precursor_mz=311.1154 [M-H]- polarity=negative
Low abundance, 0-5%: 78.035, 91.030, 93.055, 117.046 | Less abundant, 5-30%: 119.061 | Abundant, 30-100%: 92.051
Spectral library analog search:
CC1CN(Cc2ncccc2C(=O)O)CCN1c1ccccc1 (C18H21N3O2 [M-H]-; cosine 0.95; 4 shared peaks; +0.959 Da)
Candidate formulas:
C16H16N4O3 (+1.4 ppm), C13H23ClF2N2S (-3.8 ppm), C10H18F2N4O5 (-5.9 ppm), C8H21ClN8OS (-6.7 ppm); 40 CHNOPSFCl formulas within 10 ppm
Formula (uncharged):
C16H16N4O3
Structure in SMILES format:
O=C(NC(Cc1ccncc1)C(=O)O)c1ccnc(C2CC2)n1
Which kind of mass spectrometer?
Bruker timsTOF Pro 2
Which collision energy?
60 eV
CCS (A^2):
174.8
